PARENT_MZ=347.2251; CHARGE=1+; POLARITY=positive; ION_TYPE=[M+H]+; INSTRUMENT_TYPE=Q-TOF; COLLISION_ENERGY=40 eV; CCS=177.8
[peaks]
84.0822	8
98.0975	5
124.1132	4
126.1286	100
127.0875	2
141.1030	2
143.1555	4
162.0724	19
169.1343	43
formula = C19H27FN4O
groups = tertiary amine; urea; benzene ring; indole; piperidine; aryl fluoride
name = 3-[2-(5-fluoro-1H-indol-3-yl)ethyl]-1-(1-propylpiperidin-4-yl)urea
smiles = CCCN1CCC(NC(=O)NCCc2c[nH]c3ccc(F)cc23)CC1
